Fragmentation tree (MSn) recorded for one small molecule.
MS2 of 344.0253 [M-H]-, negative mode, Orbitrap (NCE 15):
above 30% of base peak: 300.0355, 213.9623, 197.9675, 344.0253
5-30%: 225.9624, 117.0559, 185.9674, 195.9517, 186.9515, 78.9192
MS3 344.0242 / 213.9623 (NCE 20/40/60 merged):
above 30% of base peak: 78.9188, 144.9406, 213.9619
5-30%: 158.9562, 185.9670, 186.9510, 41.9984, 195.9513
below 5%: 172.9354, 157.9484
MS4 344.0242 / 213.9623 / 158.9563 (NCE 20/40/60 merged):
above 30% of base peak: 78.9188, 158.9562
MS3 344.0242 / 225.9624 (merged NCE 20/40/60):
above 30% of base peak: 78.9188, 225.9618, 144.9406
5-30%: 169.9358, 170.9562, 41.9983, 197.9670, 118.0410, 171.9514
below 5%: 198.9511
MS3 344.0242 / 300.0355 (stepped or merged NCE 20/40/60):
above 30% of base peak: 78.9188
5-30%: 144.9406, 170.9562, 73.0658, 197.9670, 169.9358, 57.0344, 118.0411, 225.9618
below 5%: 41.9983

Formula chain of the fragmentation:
C12H15BrN3O4-, minus C6H10O3 gives C6H5BrN3O-, minus C2HNO gives C4H4BrN2-
C12H15BrN3O4-, minus C5H10O3 gives C7H5BrN3O-
C12H15BrN3O4-, minus CO2 gives C11H15BrN3O2-
- Formula: C12H16BrN3O4
- Enter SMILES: CC(C)(C)OC(=O)N1CCn2c(nc(Br)c2C(=O)O)C1
